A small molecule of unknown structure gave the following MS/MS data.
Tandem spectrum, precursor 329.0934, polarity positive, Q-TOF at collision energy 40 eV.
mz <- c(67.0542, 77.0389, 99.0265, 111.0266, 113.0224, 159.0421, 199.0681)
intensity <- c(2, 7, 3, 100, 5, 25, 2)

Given [M+H]+, one obtains M = 329.0934 - 1.0073 = 328.0861 Da.
Mass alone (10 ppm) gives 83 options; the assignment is C15H15F3N2OS, error +1.2 ppm, RDBE 8.
Candidate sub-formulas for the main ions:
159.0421 C8H6F3+, loss of C7H10N2OS
111.0266 C6H7S+, loss of C9H9F3N2O
77.0389 C6H5+, loss of C9H11F3N2OS; phenyl
Structure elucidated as O=C(NCCc1cccs1)NCc1cccc(C(F)(F)F)c1; its formula is C15H15F3N2OS.
